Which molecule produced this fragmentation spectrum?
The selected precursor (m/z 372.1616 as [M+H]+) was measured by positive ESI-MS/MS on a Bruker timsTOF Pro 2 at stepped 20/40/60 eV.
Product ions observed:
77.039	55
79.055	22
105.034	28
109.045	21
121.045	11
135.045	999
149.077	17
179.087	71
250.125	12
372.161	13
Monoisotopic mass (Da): 371.1533. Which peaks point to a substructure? 109.045 = fluorobenzyl. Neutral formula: C21H22FNO4. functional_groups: amide; benzene ring; aryl fluoride. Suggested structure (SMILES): CN(Cc1ccc2c(c1)OCO2)C(=O)C1(c2ccc(F)cc2)CCOCC1.
